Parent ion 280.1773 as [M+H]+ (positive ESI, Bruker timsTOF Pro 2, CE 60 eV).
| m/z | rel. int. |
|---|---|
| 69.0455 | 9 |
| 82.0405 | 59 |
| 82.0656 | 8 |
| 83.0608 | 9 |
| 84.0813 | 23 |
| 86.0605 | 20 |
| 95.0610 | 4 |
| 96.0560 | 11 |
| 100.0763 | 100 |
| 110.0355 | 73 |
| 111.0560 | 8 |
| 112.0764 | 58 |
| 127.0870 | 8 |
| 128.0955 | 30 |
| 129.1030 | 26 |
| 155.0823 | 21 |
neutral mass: 279.1695
precursor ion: C13H22N5O2+
fragments: 155.0823 C7H11N2O2+, 129.1030 C6H13N2O+, 112.0764 C6H10NO+, 110.0355 C4H4N3O+, 100.0763 C5H10NO+, 86.0605 C4H8NO+, 84.0813 C5H10N+, 82.0405 C3H4N3+
diagnostic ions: 100.0763 = methylene-morpholinium
formula: C13H21N5O2
rdbe: 6
groups: amide; tertiary amine; morpholine; pyrrolidine
smiles: CC1CC(N2CCOCC2)CN1C(=O)Cc1nc[nH]n1
name: 1-[2-methyl-4-(morpholin-4-yl)pyrrolidin-1-yl]-2-(1H-1,2,4-triazol-3-yl)ethan-1-one
